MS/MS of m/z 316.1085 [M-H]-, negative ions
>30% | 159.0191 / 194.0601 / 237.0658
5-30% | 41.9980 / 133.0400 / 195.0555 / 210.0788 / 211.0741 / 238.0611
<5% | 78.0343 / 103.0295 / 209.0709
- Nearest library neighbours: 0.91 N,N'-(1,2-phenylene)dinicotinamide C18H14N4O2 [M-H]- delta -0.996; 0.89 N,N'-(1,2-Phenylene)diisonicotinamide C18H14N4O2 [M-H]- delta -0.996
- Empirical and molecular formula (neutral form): C19H15N3O2
- Major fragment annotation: 237.0658 C14H9N2O2-; 194.0601 C13H8NO-; 159.0191 C8H3N2O2-
- To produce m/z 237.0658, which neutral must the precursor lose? C5H5N
- List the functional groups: amide; benzene ring; pyridine
- Canonical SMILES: O=C(Nc1ccc(NC(=O)c2cccnc2)cc1)c1ccccc1
- Instrument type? Orbitrap ID-X
- Which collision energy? NCE 60
